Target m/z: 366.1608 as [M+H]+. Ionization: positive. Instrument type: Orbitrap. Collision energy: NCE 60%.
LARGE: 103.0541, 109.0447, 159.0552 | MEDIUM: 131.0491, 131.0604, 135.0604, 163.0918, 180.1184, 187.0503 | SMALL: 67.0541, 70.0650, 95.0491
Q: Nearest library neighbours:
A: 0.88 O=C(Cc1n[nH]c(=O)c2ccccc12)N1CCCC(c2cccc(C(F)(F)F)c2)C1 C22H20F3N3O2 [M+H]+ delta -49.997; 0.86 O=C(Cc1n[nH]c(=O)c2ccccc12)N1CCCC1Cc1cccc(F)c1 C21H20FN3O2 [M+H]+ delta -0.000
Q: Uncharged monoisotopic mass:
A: 365.1540
Q: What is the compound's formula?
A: C21H20FN3O2
Q: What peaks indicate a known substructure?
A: 109.0447 = fluorobenzyl, 70.0650 = pyrrolinium (proline/pyrrolidine immonium)
Q: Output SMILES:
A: O=C(Cc1n[nH]c(=O)c2ccccc12)N1CCCC1Cc1ccc(F)cc1
